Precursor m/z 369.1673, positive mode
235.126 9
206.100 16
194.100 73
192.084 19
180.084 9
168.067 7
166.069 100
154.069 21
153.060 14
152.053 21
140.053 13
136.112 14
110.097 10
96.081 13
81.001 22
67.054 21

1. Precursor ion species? [M+H]+
2. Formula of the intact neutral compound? C18H28N2O2S2
3. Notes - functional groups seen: sulfone; tertiary amine; piperidine; thiazole
4. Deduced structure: CS(=O)(=O)CC1(CN2CCCC(c3nc4c(s3)CCCC4)C2)CC1
5. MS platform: Bruker timsTOF Pro 2
6. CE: 60 eV
7. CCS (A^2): 182.7
